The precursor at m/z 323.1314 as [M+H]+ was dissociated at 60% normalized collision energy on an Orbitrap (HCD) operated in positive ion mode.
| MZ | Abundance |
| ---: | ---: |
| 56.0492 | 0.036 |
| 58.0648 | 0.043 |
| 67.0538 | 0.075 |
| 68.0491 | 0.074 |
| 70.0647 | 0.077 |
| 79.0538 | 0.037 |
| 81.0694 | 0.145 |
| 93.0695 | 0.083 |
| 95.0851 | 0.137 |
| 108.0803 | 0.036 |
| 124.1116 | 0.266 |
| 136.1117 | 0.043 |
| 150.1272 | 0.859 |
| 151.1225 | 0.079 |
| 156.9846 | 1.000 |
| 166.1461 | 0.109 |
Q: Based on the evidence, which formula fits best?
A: C17H20ClFN2O
Q: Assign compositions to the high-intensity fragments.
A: 156.9846 C7H3ClFO+; 150.1272 C10H16N+; 124.1116 C8H14N+; 95.0851 C7H11+; 81.0694 C6H9+
Q: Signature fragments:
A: 70.0647 = pyrrolinium (proline/pyrrolidine immonium)
Q: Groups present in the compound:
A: amide, tertiary amine, benzene ring, pyrrolidine, aryl fluoride, aryl chloride
Q: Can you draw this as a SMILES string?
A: O=C(c1ccc(F)cc1Cl)N1CC(N2CC3CCCC3C2)C1
